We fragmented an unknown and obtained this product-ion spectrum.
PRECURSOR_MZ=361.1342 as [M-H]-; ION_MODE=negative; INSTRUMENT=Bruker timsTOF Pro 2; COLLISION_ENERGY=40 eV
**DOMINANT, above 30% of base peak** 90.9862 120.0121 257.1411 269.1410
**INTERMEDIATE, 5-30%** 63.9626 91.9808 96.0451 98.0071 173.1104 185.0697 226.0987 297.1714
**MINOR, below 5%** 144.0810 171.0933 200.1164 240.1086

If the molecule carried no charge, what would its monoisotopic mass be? 362.1413
Which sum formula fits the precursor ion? C17H21N4O3S-
Which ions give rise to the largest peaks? 269.1410 C15H17N4O-, 120.0121 C3H6NO2S-, 90.9862 C2H3O2S-
Based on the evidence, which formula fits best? C17H22N4O3S
IHD? 9
What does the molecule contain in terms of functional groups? amide; sulfonamide; benzene ring; pyrazole
Resolved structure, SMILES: Cc1ccc(C)c(-n2ncc(NC(=O)CN3CCCS3(=O)=O)c2C)c1
Name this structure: N-[1-(2,5-dimethylphenyl)-5-methyl-1H-pyrazol-4-yl]-2-(1,1-dioxo-1lambda6,2-thiazolidin-2-yl)acetamide
